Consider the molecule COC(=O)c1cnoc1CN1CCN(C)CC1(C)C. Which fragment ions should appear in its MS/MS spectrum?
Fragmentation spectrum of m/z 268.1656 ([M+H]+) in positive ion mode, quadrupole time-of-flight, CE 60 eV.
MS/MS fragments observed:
mz,intensity
96.0813,100
82.0660,95
80.0143,59
94.0293,57
86.0969,56
71.0733,36
97.0892,34
151.0519,29
84.0819,29
70.0648,26
98.0974,22
81.0577,18
112.1119,16
85.0782,14
81.0698,14
79.0549,14
85.0522,12
68.0146,12
95.0737,12
80.0495,11
CCS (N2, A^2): 161.9
